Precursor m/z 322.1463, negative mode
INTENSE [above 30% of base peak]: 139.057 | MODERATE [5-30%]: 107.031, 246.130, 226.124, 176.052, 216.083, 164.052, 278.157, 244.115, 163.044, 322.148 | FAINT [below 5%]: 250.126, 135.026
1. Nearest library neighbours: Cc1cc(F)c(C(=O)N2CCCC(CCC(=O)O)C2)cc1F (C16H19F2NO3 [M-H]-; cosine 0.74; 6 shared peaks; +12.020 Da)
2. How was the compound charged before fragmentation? [M-H]-
3. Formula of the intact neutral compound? C17H22FNO4
4. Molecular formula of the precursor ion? C17H21FNO4-
5. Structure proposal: COCc1cc(C(=O)N2CCCC(CCC(=O)O)C2)ccc1F
6. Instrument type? Bruker timsTOF Pro 2
7. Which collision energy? 40 eV
8. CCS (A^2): 176.0
